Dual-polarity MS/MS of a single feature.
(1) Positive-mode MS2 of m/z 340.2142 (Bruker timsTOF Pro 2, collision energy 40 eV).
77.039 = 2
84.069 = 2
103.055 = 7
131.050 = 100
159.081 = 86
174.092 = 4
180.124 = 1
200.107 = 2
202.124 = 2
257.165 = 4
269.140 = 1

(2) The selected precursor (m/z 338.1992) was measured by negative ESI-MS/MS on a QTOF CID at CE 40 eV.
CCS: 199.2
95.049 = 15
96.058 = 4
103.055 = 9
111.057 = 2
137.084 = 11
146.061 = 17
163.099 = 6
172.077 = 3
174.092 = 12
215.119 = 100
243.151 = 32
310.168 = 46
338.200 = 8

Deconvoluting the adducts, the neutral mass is 339.2069 from 340.2142 as [M+H]+, 339.2065 from 338.1992 as [M-H]-.
- Elemental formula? C19H25N5O
- Can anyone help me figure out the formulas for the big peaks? from the [M+H]+ precursor, 257.165 C16H21N2O+, 174.092 C11H12NO+, 159.081 C11H11O+, 131.050 C9H7O+, 103.055 C8H7+
- Proposed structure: Cc1nc(CN2CCN(C(=O)c3ccc(C4CCC4)cc3)CC2)n[nH]1
